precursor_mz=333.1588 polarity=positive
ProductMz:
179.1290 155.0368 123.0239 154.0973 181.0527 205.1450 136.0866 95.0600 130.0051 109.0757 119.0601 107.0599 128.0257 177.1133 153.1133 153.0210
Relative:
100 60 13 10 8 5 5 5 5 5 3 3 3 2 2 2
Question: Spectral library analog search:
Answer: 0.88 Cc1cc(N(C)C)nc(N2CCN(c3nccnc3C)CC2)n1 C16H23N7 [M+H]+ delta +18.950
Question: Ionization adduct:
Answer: [M+H]+
Question: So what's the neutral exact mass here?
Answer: 332.1516
Question: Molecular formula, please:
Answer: C16H21ClN6
Question: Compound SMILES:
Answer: c1(C)cc(N(C)C)nc(N2CCN(c3ccc(Cl)cn3)CC2)n1
Question: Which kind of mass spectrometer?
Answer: Orbitrap ID-X
Question: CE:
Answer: NCE 60%
